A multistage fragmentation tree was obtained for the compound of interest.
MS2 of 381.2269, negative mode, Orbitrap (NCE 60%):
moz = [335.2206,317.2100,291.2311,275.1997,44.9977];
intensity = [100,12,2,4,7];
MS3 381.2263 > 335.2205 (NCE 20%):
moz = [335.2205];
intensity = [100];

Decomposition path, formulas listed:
C21H33O6- -(CH2O2)-> C20H31O4-
Adduct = [M+HCOO]-
Formula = C20H32O4
Class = Diterpenoids
Smiles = C=C1CCC2C(C)(C(=O)O)CCCC2(C)C1CCC(C)CC(=O)O
Name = Dihydroagathic acid
Reported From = Pinus sylvestris, Pinus merkusii, Pinus nigra, Juniperus formosana and 6 more
